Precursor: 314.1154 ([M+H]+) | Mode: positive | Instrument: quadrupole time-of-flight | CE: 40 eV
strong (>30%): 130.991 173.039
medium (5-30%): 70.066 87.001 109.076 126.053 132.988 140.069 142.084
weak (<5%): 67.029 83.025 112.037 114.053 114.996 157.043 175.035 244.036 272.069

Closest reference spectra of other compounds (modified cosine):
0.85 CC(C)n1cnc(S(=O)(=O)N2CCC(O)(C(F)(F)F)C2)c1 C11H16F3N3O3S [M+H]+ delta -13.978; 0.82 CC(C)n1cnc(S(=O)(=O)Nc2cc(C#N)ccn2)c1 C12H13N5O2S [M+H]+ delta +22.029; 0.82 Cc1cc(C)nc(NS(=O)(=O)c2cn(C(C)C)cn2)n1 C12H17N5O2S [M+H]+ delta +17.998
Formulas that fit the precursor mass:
C15H20ClNO4 (+0.1 ppm), C14H12FN7O (-2.0 ppm), C11H18F3N3O2S (+3.0 ppm), C14H17F2N3OS (+6.7 ppm), C21H15NO2 (-6.9 ppm); 42 CHNOPSFCl formulas within 10 ppm
What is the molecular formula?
C11H18F3N3O2S
Give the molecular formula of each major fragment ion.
173.039 C6H9N2O2S+; 142.084 C5H11F3N+; 140.069 C5H9F3N+; 130.991 C3H3N2O2S+; 126.053 C4H7F3N+; 109.076 C6H9N2+; 87.001 C2H3N2S+; 70.066 C4H8N+
Any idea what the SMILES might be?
CCN(CCC(F)(F)F)S(=O)(=O)c1cn(C(C)C)cn1
